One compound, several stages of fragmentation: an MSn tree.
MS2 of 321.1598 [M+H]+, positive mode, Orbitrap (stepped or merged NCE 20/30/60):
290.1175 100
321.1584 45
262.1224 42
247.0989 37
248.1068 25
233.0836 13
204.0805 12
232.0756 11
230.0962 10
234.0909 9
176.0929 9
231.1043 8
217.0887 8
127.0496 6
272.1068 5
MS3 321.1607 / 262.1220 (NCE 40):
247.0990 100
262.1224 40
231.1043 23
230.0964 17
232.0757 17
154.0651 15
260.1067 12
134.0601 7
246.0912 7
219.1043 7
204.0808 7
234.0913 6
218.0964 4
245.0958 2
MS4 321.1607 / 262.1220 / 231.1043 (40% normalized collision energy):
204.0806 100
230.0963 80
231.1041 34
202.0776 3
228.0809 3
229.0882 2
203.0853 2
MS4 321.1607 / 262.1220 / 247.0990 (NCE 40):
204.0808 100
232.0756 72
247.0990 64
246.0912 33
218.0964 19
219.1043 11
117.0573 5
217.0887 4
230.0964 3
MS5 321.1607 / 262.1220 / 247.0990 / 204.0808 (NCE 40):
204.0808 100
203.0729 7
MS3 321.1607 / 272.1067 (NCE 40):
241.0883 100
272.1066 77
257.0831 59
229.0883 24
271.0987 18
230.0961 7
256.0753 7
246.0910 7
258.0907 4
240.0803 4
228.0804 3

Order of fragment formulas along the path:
C20H21N2O2+, minus C2H5NO gives C18H16NO+, minus CH3O gives C17H13N+
C20H21N2O2+, minus C2H5NO gives C18H16NO+, minus CH3 gives C17H13NO+, minus C2H3O gives C15H10N+
C20H21N2O2+, minus CH7NO gives C19H14NO+
What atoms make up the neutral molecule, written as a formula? C20H20N2O2. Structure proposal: COc1cccc(-c2[nH]c3ccccc3c2C2CCC(=O)N2C)c1.
